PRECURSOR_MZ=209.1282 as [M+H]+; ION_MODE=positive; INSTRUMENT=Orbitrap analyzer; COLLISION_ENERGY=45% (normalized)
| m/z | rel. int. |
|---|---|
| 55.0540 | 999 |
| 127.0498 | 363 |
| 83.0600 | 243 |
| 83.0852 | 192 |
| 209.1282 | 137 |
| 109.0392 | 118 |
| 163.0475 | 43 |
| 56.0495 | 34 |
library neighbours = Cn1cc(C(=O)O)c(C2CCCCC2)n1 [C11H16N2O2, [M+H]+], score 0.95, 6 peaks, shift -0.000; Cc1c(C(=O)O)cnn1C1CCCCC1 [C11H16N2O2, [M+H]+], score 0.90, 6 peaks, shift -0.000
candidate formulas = C11H16N2O2 (-1.2 ppm), C6H17ClN6 (+2.9 ppm)
formula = C11H16N2O2
smiles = Cc1cc(C(=O)O)nn1C1CCCCC1
